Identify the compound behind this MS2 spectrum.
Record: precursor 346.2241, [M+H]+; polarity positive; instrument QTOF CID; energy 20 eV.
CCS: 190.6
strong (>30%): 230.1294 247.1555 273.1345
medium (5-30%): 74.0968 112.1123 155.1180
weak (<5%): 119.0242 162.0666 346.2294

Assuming [M+H]+, subtracting the adduct gives 346.2241 - 1.0073 = 345.2168 Da for the neutral.
formula_candidates=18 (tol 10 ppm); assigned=C18H27N5O2; error=+1.0 ppm; rdbe=8
My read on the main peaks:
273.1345 C14H17N4O2+, loss of C4H11N
247.1555 C13H19N4O+, loss of C5H9NO
230.1294 C13H16N3O+, loss of C5H12N2O
155.1180 C8H15N2O+, loss of C10H13N3O
112.1123 C7H14N+, loss of C11H14N4O2
74.0968 C4H12N+, loss of C14H16N4O2
Matched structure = 3-tert-butyl-1-{1-[1-(5-cyano-1H-pyrrole-3-carbonyl)piperidin-3-yl]ethyl}urea, C18H27N5O2, C1CC(C(C)NC(=O)NC(C)(C)C)CN(C(=O)c2c[nH]c(C#N)c2)C1
